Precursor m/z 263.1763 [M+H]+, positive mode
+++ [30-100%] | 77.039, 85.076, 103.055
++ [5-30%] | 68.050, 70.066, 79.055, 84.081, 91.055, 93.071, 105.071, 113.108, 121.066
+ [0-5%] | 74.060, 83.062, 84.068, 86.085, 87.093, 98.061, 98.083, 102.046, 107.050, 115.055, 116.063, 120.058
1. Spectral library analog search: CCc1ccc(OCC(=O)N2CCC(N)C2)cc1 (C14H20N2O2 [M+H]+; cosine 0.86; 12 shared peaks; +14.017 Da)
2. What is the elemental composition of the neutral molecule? C15H22N2O2
3. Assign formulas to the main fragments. 121.066 C8H9O+, 105.071 C8H9+, 103.055 C8H7+, 91.055 C7H7+, 85.076 C4H9N2+, 79.055 C6H7+, 77.039 C6H5+, 68.050 C4H6N+
4. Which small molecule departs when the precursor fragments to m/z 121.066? C7H14N2O
5. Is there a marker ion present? 91.055 = benzyl/tropylium; 77.039 = phenyl
6. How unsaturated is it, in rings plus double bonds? 6
7. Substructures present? amide, secondary amine, benzene ring, piperazine
8. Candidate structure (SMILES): CCc1ccccc1OC(C)C(=O)N1CCNCC1
9. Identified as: 2-(2-ethylphenoxy)-1-(piperazin-1-yl)propan-1-one
10. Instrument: Bruker timsTOF Pro 2
11. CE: 60 eV
12. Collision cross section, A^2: 162.2
